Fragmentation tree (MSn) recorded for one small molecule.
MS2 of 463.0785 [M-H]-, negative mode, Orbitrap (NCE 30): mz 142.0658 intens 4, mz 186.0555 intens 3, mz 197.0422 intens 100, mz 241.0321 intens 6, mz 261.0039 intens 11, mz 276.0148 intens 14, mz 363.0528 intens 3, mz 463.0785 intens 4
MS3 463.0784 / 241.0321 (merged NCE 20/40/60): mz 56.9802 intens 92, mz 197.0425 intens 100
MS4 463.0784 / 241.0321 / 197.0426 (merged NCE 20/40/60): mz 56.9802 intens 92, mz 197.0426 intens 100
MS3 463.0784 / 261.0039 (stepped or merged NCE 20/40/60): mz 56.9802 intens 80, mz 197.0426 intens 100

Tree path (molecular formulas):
C24H19N2O4S2-, minus C11H10N2O2 gives C13H9O2S2-
Formula	C24H20N2O4S2
Smiles	Cc1ccc(C#Cc2ccc(S(=O)(=O)NC(Cc3c[nH]c4ccccc34)C(=O)O)s2)cc1
